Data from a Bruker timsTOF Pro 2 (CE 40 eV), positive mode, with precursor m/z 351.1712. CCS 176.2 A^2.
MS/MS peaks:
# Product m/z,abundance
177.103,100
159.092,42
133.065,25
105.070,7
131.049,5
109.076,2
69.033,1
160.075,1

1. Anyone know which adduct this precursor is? [M+H]+
2. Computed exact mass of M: 350.1630
3. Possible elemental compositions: C21H22N2O3 (+2.5 ppm), C11H20F2N8O3 (+3.7 ppm), C17H26F3O2P (+4.8 ppm), C14H27FN4OS2 (+8.3 ppm); 55 CHNOPSFCl formulas within 10 ppm
4. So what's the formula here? C21H22N2O3
5. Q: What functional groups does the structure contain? amide, lactam, benzene ring
6. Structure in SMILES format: O=C(CC1CCOc2ccccc21)Nc1ccccc1N1CCCC1=O
